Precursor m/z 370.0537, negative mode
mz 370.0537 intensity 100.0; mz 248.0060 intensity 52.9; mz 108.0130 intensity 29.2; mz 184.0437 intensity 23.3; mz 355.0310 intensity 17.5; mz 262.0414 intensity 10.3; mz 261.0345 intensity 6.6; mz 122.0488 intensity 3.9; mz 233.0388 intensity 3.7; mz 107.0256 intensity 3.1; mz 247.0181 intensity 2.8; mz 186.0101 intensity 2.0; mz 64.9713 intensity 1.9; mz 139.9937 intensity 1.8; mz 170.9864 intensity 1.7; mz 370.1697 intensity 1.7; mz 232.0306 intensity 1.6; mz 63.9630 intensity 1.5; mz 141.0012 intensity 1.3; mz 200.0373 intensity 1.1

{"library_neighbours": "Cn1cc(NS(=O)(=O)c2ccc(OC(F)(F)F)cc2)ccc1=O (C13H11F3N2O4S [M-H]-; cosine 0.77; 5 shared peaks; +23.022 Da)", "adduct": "[M-H]-", "formula": "C14H17N3O5S2", "groups": "methoxy; sulfonamide; benzene ring; pyridine", "smiles": "COc1ccc(NS(=O)(=O)c2cccc(S(=O)(=O)N(C)C)c2)cn1", "name": "N3-(6-methoxypyridin-3-yl)-N1,N1-dimethylbenzene-1,3-disulfonamide", "instrument": "Bruker timsTOF Pro 2", "collision_energy": "20/40/60 eV combined", "ccs": "176.3"}
